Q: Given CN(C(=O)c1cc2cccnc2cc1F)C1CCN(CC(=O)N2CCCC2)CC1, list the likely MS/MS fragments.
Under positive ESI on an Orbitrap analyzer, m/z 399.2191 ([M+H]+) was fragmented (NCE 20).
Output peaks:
- MAJOR, over 30%: 399.2184,195.1489
- MODERATE, 5 to 30%: 300.1506,96.0806
